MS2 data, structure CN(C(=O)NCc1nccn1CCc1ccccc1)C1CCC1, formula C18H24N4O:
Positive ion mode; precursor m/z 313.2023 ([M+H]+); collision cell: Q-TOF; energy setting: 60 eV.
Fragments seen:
mass: 77.039 79.055 81.045 103.055 105.070 115.055 117.070 169.077 185.108
intensity: 23 25 4 28 100 2 2 10 6
CCS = 173.0
